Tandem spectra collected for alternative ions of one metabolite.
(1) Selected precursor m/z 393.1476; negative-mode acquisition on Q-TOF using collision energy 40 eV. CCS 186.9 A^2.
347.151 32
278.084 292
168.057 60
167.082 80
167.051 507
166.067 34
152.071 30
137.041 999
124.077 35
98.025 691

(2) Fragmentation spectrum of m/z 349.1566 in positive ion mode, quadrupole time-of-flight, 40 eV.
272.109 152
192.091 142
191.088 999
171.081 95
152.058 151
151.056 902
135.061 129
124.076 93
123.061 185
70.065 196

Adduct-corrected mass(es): 348.1494 from 393.1476 as [M+HCOO]-; 348.1493 from 349.1566 as [M+H]+.
Formula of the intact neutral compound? C18H21FN2O4. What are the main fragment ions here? from the [M+HCOO]- precursor, 278.084 C14H13FNO4-, 167.082 C8H11N2O2-, 137.041 C8H6FO-, 124.077 C7H10NO-, 98.025 C4H4NO2-. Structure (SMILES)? O=C(NCCc1cc(F)cc2c1OCOC2)C1CC(=O)N(C2CC2)C1. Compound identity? 1-cyclopropyl-N-[2-(6-fluoro-2,4-dihydro-1,3-benzodioxin-8-yl)ethyl]-5-oxopyrrolidine-3-carboxamide.
